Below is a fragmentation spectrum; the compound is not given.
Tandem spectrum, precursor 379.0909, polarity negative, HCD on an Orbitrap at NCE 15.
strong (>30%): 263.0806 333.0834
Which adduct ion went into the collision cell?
[M+HCOO]-
Best-fit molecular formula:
C17H13F3N2O2
Elucidated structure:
N#Cc1cccc(C(=O)NCC(O)(c2ccccc2)C(F)(F)F)c1
